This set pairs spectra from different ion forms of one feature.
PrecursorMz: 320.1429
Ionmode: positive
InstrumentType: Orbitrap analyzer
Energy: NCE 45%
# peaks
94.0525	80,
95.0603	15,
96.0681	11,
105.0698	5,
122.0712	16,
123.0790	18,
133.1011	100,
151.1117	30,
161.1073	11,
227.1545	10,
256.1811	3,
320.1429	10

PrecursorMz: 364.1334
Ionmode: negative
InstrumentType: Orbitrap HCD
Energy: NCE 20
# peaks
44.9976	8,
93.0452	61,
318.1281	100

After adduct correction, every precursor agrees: 319.1356 from 320.1429 as [M+H]+, 319.1352 from 364.1334 as [M+HCOO]-.
Formula: C16H21N3O2S
Fragments: from the [M+HCOO]- precursor, 318.1281 C16H20N3O2S-, 93.0452 C5H5N2-
Smiles: Cc1cc(C)c(C)c(S(=O)(=O)N2CCc3nc[nH]c3C2)c1C
Name: 5-(2,3,5,6-TETRAMETHYLBENZENESULFONYL)-1H,4H,5H,6H,7H-IMIDAZO[4,5-C]PYRIDINE
